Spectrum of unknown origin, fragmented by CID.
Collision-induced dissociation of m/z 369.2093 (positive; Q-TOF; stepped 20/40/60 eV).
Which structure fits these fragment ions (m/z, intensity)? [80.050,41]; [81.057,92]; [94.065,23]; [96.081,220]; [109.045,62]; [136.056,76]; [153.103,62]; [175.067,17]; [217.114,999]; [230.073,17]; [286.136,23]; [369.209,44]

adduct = [M+H]+
formula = C21H25FN4O
smiles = C#CCCN(C)CC(=O)N1CC(C)(C)C1c1nccn1-c1ccc(F)cc1
